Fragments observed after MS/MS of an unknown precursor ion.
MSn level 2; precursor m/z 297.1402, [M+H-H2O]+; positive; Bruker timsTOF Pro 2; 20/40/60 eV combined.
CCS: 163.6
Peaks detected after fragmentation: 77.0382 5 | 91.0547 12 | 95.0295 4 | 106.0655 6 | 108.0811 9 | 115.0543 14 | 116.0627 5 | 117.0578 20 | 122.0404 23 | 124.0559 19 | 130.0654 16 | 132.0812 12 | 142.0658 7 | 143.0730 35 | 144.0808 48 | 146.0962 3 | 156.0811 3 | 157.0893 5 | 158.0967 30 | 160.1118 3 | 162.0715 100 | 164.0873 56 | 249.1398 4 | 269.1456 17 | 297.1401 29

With [M+H-H2O]+ as the ion type, we get M = 297.1402 + 17.0033 = 314.1435.
39 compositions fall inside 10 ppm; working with C18H19FN2O2 (+1.4 ppm; RDBE 10).
Going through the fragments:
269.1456 C17H18FN2+, loss of carbon monoxide (CO)
164.0873 C10H11FN+, loss of C8H7NO
162.0715 C10H9FN+, loss of C8H9NO
158.0967 C11H12N+, loss of C7H6FNO
144.0808 C10H10N+, loss of C8H8FNO
143.0730 C10H9N+, loss of C8H9FNO
124.0559 C7H7FN+, loss of C11H11NO
122.0404 C7H5FN+, loss of C11H13NO
117.0578 C8H7N+, loss of C10H11FNO
Interpreted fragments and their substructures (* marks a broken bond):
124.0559 *CN(*)c1ccccc1F
122.0404 *CN(*)c1ccccc1F
Annotation: O=C1C(Nc2cccc(CO)c2)CCCN1c1ccccc1F, C18H19FN2O2
